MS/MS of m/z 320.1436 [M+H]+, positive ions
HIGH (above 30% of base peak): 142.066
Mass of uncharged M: 319.1354. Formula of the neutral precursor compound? C16H21N3O2S. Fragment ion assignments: 142.066 C10H8N+. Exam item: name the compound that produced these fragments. methyl({1-[(quinolin-8-yl)methanesulfonyl]pyrrolidin-2-yl}methyl)amine. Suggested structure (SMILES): CNCC1CCCN1S(=O)(=O)Cc1cccc2cccnc12. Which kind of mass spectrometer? Bruker timsTOF Pro 2. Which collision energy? 40 eV. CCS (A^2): 165.8.
